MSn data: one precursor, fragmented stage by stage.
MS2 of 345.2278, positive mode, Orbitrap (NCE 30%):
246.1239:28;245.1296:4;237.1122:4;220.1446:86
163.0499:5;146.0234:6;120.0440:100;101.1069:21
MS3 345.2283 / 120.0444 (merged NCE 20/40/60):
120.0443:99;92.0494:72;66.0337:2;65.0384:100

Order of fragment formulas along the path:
C19H29N4O2+, minus C12H23N3O gives C7H6NO+
adduct	[M+H]+
formula	C19H28N4O2
smiles	CN1CCN(C(=O)c2ccccc2NC(=O)NC2CCCCC2)CC1
